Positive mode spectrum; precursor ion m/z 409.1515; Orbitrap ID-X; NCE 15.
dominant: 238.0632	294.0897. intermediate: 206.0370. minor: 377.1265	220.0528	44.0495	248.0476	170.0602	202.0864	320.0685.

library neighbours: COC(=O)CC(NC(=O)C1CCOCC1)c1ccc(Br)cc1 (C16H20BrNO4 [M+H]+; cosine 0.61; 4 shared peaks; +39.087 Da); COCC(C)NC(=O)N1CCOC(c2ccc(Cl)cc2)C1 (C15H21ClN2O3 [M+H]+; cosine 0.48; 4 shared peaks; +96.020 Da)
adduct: [M+H]+
neutral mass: 408.1452
formula: C20H25ClN2O5
fragments: 294.0897 C15H17ClNO3+; 238.0632 C12H13ClNO2+; 206.0370 C11H9ClNO+
rdbe: 9
smiles: CCOC(=O)C1=C(COCCN)NC(C)=C(C(=O)OC)C1c1ccccc1Cl
name: Levamlodipine
